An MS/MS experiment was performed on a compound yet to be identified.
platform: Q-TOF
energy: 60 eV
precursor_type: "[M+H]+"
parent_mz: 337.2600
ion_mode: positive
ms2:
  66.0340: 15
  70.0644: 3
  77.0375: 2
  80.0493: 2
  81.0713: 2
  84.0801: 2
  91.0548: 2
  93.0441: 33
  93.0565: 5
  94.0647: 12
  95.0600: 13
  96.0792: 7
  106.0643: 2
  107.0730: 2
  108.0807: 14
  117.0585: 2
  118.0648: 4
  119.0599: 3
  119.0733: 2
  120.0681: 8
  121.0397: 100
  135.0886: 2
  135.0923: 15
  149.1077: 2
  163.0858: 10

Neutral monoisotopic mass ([M+H]+): 337.2600 - 1.0073 = 336.2527 Da
Formula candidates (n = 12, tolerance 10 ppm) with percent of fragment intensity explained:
C18H32N4O2 +0.6 ppm, 97%
C13H33ClN8 +3.1 ppm, 40%
C11H29FN10O +5.2 ppm, 16%
C14H28N10 +8.6 ppm, 59%
Result: C18H32N4O2 explains the most MS/MS signal at +0.6 ppm, RDBE 5.
MS2 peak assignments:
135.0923 C8H11N2+, loss of C10H22N2O2
121.0397 C6H5N2O+, loss of C12H28N2O
108.0807 C7H10N+, loss of C11H23N3O2
95.0600 C5H7N2+, loss of C13H26N2O2
94.0647 C6H8N+, loss of C12H25N3O2
93.0441 C5H5N2+, loss of C13H28N2O2
66.0340 C4H4N+, loss of C14H29N3O2
These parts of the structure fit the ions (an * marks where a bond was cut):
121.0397 *COC(*)c1cnn(C)c1
95.0600 *C(*)c1cnn(C)c1
93.0441 *C(*)c1cnn(C)c1
Final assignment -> [2-(3,3-dimethylmorpholin-4-yl)ethyl]({[(2R,3S)-2-(1-methyl-1H-pyrazol-4-yl)oxan-3-yl]methyl})amine, C18H32N4O2, Cn1cc(C2OCCCC2CNCCN2CCOCC2(C)C)cn1
Similar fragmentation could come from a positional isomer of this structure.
